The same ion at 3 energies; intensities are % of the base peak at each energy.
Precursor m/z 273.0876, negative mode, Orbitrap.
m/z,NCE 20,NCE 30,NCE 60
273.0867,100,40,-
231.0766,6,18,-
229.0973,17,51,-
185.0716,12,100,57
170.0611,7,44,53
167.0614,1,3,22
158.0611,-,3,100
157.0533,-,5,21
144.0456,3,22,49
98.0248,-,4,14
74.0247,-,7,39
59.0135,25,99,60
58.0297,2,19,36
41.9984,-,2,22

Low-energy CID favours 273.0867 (C14H13N2O4-), whereas high-energy CID favours 158.0611 (C10H8NO-).
Q: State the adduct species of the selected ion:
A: [M-H]-
Q: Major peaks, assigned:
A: 231.0766 C12H11N2O3-; 229.0973 C13H13N2O2-; 185.0716 C11H9N2O-; 170.0611 C11H8NO-; 167.0614 C11H7N2-; 158.0611 C10H8NO-; 157.0533 C10H7NO-; 144.0456 C9H6NO-
Q: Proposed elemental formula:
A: C14H14N2O4
Q: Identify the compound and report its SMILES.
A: CC(=O)NC(Cc1c[nH]c2ccccc(=O)c12)C(=O)O
